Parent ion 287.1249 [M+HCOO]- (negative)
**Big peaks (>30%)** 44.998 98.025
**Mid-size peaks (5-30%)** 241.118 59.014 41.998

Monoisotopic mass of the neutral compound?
242.1267
What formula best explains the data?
C11H18N2O4
Write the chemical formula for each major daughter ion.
241.118 C11H17N2O4-, 98.025 C4H4NO2-, 59.014 C2H3O2-, 44.998 CHO2-, 41.998 CNO-
Detected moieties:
amide, imide
Structure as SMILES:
CC(=O)N(O)CCCCCN1C(=O)CCC1=O
Title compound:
UNII-73HDP58ZFK
Instrument:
Orbitrap ID-X, MSn scans merged into one pseudo-MS2
Which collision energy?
stepped or merged NCE 15/20/40/60
